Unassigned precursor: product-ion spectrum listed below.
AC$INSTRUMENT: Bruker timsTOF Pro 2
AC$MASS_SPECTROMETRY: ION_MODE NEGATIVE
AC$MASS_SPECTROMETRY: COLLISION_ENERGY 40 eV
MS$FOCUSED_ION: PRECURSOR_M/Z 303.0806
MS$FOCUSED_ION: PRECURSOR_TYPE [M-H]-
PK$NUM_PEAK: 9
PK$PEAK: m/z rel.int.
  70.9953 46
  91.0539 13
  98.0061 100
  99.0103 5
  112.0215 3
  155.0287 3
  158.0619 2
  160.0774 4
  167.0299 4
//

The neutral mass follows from [M-H]- as 303.0806 + 1.0073 = 304.0879 Da.
A 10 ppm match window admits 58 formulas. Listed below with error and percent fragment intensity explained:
C15H16N2O3S -0.9 ppm, 100%
C13H10F2N6O -1.8 ppm, 100%
C8H16N8OS2 -3.2 ppm, 100%
Product-ion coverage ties C15H16N2O3S with C13H10F2N6O; formula assigned as C15H16N2O3S (-0.9 ppm, RDBE 9).
Explaining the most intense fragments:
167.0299 C7H7N2OS-, loss of C8H8O2
160.0774 C10H10NO-, loss of C5H5NO2S
155.0287 C6H7N2OS-, loss of C9H8O2
98.0061 C4H4NS-, loss of C11H11NO3
91.0539 C7H7-, loss of C8H8N2O3S
Substructure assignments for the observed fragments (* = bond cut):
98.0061 *c1scnc1C
91.0539 *Cc1ccccc1
The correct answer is 2-[1-(4-methyl-1,3-thiazol-5-yl)-N-(2-phenylethyl)formamido]acetic acid, C15H16N2O3S, SMILES Cc1ncsc1C(=O)N(CCc1ccccc1)CC(=O)O.
